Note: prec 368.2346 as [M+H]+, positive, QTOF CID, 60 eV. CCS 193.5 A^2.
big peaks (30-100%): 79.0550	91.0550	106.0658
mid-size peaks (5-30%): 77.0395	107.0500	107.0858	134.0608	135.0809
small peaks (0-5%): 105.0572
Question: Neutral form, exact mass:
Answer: 367.2260
Question: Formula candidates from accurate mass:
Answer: C22H29N3O2 (+3.7 ppm), C17H27F2N7 (-6.2 ppm), C17H29F4N3O (+7.2 ppm); 30 CHNOPSFCl formulas within 10 ppm
Question: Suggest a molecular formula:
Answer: C22H29N3O2
Question: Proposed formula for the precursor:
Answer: C22H30N3O2+
Question: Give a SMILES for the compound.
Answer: CCOc1ccccc1CN1CCN(C(=O)c2cc[nH]c2C2CC2)C(C)C1
